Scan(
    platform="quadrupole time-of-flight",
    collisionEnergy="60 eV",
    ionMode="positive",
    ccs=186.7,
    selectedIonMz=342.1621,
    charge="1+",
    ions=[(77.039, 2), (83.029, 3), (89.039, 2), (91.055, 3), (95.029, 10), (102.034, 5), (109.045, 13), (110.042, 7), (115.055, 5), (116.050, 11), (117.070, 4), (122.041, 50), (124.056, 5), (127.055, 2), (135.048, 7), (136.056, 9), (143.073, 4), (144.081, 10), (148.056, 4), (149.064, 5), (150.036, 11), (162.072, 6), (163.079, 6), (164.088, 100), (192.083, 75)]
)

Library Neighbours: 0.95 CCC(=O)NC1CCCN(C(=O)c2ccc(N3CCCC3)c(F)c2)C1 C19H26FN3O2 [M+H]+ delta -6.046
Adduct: [M+H]+
Neutral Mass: 341.1540
Formula: C19H20FN3O2
Smiles: Cc1c(NC(=O)c2ccc(N3CCCC3)c(F)c2)cccc1C(N)=O
Name: N-(3-carbamoyl-2-methylphenyl)-3-fluoro-4-(pyrrolidin-1-yl)benzamide
